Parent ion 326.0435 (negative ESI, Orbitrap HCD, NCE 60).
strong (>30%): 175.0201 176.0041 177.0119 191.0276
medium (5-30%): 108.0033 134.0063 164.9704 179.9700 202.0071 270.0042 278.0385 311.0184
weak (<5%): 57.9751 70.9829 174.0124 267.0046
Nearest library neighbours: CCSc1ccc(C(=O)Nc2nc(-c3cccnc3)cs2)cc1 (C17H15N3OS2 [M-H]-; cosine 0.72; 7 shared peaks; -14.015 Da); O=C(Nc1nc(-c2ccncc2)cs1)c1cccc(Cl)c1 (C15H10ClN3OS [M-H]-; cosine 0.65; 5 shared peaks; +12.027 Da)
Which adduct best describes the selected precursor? [M-H]-
Formula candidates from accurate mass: C10H10ClF4N5O (-0.7 ppm), C10H18ClF4NS2 (+0.7 ppm), C16H13N3OS2 (+2.4 ppm), C8H15ClN5O5P (+2.6 ppm), C15H10ClN5O2 (-4.7 ppm); 45 CHNOPSFCl formulas within 5 ppm
What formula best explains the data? C16H13N3OS2
Molecular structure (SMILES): CSc1cccc(C(=O)Nc2nc(-c3ccccn3)cs2)c1
